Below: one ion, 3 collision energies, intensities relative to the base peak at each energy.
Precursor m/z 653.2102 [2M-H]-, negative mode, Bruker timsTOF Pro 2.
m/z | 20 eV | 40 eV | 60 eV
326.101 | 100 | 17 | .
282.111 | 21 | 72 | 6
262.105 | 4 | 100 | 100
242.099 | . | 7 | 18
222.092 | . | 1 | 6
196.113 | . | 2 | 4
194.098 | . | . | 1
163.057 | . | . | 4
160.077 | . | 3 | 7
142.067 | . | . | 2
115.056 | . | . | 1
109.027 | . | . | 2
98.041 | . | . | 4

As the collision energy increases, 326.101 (C16H15F3NO3-) gives way to 262.105 (C15H14F2NO-) as the dominant ion.
Q: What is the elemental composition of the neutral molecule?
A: C16H16F3NO3
Q: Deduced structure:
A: O=C(c1ccc2c(c1)CCC2)N1CCC(C(=O)O)(C(F)(F)F)C1
